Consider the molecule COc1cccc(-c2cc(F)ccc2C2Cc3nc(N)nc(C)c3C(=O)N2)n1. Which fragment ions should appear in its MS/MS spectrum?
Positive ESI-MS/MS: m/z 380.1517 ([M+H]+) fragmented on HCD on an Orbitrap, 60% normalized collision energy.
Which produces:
30-100% | 261.0825 214.0666 [C13H9FNO+] 150.0663 [C7H8N3O+]
5-30% | 335.1305 [C19H16FN4O+] 331.0993 [C19H12FN4O+] 330.0914 [C19H11FN4O+] 319.0994 [C18H12FN4O+] 305.0847 303.1037 [C18H12FN4+] 292.1130 200.0508 [C12H7FNO+] 186.0716 [C12H9FN+] 185.0638 [C12H8FN+] 81.0447
